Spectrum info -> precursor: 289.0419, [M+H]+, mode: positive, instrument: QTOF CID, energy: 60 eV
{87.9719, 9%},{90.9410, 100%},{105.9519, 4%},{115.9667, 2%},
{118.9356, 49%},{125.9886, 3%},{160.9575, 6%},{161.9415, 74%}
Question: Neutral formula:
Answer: C11H13ClN2O3S
Question: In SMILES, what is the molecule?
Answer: Clc1c(O)nsc1C(=O)N1CCOCC12CCC2
